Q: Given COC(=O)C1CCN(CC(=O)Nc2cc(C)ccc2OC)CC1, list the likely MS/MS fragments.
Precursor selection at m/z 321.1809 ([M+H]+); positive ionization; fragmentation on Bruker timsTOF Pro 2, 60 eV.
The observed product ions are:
<peak_list>
<Peak mz="156.1026" relInt="54" ion="C8H14NO2+"/>
<Peak mz="127.0756" relInt="7" ion="C7H11O2+"/>
<Peak mz="126.0924" relInt="3" ion="C7H12NO+"/>
<Peak mz="124.0754" relInt="6" ion="C7H10NO+"/>
<Peak mz="113.0603" relInt="100" ion="C6H9O2+"/>
<Peak mz="96.0811" relInt="29" ion="C6H10N+"/>
<Peak mz="95.0495" relInt="7" ion="C6H7O+"/>
<Peak mz="94.0658" relInt="6" ion="C6H8N+"/>
<Peak mz="85.0647" relInt="6" ion="C5H9O+"/>
<Peak mz="81.0335" relInt="38" ion="C5H5O+"/>
<Peak mz="71.0489" relInt="6" ion="C4H7O+"/>
<Peak mz="67.0545" relInt="7" ion="C5H7+"/>
</peak_list>
Ion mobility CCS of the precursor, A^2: 182.5
